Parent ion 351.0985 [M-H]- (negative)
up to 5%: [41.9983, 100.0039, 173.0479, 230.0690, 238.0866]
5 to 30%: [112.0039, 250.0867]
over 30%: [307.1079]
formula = C19H16N2O5
precursor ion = C19H15N2O5-
fragments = 307.1079 C18H15N2O3-, 250.0867 C16H12NO2-, 100.0039 C3H2NO3-
class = Carboxylic acids and derivatives / Amino acids, peptides, and analogues
groups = carboxylic acid, amide, benzene ring, pyridine
smiles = Cc1nc(C(=O)NCC(=O)O)c(O)c2ccc(Oc3ccccc3)cc12
name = Roxadustat
instrument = Orbitrap ID-X
collision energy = NCE 30%
